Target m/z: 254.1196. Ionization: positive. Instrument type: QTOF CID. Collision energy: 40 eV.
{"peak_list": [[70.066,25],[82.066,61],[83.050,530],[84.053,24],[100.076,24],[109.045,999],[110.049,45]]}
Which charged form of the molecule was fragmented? [M+H]+. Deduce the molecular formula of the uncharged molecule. C13H16FNO3. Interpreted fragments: 109.045 C7H6F+; 83.050 C5H7O+; 82.066 C5H8N+. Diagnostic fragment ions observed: 109.045 = fluorobenzyl. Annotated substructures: amide, alcohol, benzene ring, aryl fluoride. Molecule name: 2-(3-fluorophenyl)-N-[(3-hydroxyoxolan-3-yl)methyl]acetamide. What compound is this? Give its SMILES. O=C(Cc1cccc(F)c1)NCC1(O)CCOC1.
